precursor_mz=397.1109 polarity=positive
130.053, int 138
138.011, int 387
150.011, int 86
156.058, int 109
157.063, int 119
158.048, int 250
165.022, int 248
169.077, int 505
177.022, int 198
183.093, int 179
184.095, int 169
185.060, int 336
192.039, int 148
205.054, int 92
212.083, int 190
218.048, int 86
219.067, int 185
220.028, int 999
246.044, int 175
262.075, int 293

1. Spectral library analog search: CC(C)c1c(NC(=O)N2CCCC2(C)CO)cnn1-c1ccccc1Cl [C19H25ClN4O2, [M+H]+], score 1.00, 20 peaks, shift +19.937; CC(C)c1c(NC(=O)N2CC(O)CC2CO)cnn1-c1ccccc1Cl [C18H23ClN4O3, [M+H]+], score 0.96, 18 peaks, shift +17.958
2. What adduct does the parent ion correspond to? [M+H]+
3. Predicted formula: C17H21ClN4O3S
4. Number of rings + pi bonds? 9
5. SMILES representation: CC(C)c1c(NC(=O)N2CCS(=O)(=O)CC2)cnn1-c1ccccc1Cl
6. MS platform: Bruker timsTOF Pro 2
7. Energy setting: 60 eV
8. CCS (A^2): 195.5
